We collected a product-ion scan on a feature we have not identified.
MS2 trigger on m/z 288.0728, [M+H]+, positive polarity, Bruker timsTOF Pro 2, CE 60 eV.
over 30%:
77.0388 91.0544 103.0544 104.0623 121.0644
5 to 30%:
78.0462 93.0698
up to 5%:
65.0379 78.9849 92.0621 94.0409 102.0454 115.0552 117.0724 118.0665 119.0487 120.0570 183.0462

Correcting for [M+H]+, the parent compound comes out at 288.0728 - 1.0073 = 287.0655 Da.
35 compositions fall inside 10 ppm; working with C12H17NO3S2 (+1.9 ppm; RDBE 5).
Going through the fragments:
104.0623 C8H8+, loss of C4H10NO3S2
103.0544 C8H7+, loss of C4H11NO3S2
102.0454 C8H6+, loss of C4H12NO3S2
93.0698 C7H9+, loss of C5H9NO3S2
92.0621 C7H8+, loss of C5H10NO3S2
91.0544 C7H7+, loss of C5H11NO3S2; benzyl/tropylium
78.9849 CH3O2S+, loss of C11H15NOS
78.0462 C6H6+, loss of C6H12NO3S2
77.0388 C6H5+, loss of C6H13NO3S2; phenyl
Solution: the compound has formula C12H17NO3S2 and SMILES CSCC(=O)NCCc1ccc(S(C)(=O)=O)cc1.
